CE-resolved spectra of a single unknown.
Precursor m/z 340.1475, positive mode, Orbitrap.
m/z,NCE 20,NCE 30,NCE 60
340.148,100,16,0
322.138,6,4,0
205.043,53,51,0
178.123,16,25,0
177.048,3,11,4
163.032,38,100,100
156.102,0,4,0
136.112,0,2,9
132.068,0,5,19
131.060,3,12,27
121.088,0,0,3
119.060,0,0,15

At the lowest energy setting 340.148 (C19H22N3OS+) is the base peak; at the highest, 163.032 (C8H7N2S+) is.
{"adduct": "[M+H]+", "formula": "C19H21N3OS", "smiles": "Cc1cc(C)c(NC(=O)CSCc2nc3ccccc3[nH]2)c(C)c1", "name": "2-[(1H-benzimidazol-2-ylmethyl)sulfanyl]-N-mesitylacetamide"}
